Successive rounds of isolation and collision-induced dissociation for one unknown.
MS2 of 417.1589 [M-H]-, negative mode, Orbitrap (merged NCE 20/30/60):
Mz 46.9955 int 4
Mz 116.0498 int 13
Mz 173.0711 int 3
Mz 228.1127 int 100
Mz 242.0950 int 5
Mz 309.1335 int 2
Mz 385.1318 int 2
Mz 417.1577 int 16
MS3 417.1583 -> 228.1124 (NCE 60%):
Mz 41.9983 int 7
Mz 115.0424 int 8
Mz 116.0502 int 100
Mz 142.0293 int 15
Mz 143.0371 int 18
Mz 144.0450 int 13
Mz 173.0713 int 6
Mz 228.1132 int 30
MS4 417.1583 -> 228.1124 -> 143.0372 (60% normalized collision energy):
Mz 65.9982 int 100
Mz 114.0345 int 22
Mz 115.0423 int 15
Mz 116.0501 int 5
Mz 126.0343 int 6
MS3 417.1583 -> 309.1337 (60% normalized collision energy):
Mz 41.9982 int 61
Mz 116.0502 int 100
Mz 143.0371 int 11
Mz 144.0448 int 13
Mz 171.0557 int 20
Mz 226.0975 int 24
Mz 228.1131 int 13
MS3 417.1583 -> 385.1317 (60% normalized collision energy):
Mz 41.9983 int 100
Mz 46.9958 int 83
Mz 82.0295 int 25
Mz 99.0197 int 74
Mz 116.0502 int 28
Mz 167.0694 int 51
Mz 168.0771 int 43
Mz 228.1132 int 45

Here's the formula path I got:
C20H25N4O4S- -(CH4O)-> C19H21N4O3S-
Question: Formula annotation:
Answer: C20H26N4O4S
Question: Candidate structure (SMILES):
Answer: COC(=O)C(CCSC)NC(=O)N1CCN(C(=O)c2c[nH]c3ccccc23)CC1
